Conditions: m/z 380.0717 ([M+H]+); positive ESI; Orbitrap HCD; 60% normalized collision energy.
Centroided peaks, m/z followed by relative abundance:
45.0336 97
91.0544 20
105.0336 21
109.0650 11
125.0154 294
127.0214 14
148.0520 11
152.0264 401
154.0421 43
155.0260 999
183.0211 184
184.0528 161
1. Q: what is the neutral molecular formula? C18H18ClNO4S
2. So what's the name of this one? vicagrel
3. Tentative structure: COC(=O)C(c1ccccc1Cl)N1CCc2sc(OC(C)=O)cc2C1
